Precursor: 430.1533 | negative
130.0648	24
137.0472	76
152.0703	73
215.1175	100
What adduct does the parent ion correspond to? [M+Cl]-
Theoretical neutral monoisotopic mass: 395.1845
Possible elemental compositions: C22H25N3O4 (-1.5 ppm), C13H27FN7O4P (-1.8 ppm), C16H30ClF4NO3 (-2.9 ppm); 41 CHNOPSFCl formulas within 5 ppm
Molecular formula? C22H25N3O4
Elemental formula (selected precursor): C22H25ClN3O4-
Which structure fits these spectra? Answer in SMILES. COc1cc(NC(=O)Nc2ccc3c(c2)CCCN3C(=O)C2CC2)cc(OC)c1
Instrument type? Orbitrap ID-X
CE: NCE 60
